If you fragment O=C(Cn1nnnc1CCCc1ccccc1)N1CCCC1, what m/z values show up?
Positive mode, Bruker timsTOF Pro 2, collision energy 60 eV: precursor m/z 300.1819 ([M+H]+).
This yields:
above 30% of base peak: 84.0813, 128.0631
5-30%: 70.0656, 91.0550, 105.0707, 127.0548, 129.0705
below 5%: 77.0392, 117.0581, 146.0969
Ion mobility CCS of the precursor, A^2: 170.8
